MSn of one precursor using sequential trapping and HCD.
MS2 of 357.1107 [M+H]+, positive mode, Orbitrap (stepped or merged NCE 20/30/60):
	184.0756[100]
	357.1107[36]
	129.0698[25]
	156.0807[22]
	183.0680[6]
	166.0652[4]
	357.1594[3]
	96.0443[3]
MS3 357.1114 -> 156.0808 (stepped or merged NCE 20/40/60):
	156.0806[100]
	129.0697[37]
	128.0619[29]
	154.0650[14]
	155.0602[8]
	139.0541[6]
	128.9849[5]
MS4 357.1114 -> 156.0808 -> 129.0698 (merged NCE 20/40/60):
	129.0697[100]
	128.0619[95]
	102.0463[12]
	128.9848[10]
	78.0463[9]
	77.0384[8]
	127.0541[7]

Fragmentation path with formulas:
C18H18ClN4O2+ -(C7H8ClN3O2)-> C11H10N+ -(CHN)-> C10H9+
FORMULA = C18H17ClN4O2
NAME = 4-CHLORO-1-ETHYL-N-[(2-PHENOXYPYRIDIN-3-YL)METHYL]-1H-PYRAZOLE-3-CARBOXAMIDE
SMILES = CCn1cc(Cl)c(C(=O)NCc2cccnc2Oc2ccccc2)n1
